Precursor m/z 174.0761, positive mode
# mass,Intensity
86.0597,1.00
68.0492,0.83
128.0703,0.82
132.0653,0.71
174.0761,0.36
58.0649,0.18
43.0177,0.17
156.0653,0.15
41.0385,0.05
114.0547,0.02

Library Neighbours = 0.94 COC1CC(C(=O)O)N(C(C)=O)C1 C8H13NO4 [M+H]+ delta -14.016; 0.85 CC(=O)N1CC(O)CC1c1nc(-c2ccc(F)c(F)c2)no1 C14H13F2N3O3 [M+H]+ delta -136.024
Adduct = [M+H]+
Neutral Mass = 173.0688
Formula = C7H11NO4
Class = Organic acids and derivatives > Carboxylic acids and derivatives > Amino acids, peptides, and analogues
Smiles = CC(=O)N1CC(O)CC1C(=O)O
Instrument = Orbitrap ID-X
Collision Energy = merged NCE 15/20/60
